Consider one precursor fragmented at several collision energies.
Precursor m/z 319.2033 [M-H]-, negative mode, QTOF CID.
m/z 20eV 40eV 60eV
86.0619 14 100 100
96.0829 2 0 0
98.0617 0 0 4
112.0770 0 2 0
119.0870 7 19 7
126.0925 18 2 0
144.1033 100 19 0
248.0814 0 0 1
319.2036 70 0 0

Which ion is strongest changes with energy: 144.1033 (C7H14NO2-) at the low end, 86.0619 (C4H8NO-) at the high end.
{"fragments": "144.1033 C7H14NO2-; 126.0925 C7H12NO-; 119.0870 C9H11-; 86.0619 C4H8NO-", "formula": "C18H28N2O3", "smiles": "Cc1cccc(C)c1CCNC(=O)N(C)CC1(O)CCOCC1", "name": "1-[2-(2,6-dimethylphenyl)ethyl]-3-[(4-hydroxyoxan-4-yl)methyl]-3-methylurea"}
